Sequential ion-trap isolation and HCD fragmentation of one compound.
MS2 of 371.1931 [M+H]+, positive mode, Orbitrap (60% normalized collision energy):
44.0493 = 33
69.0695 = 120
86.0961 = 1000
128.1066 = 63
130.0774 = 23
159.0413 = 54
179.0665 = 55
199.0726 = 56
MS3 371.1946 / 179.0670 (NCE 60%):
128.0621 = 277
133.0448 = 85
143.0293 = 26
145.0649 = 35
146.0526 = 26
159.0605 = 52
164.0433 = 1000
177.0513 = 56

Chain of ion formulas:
C19H26F3N2O2+, minus C8H17FN2O2 gives C11H9F2+
Suggest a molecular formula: C19H25F3N2O2. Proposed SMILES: CCC(C)C(NC(C)=O)C(=O)NC1CC(c2ccc(C(F)(F)F)cc2)C1.
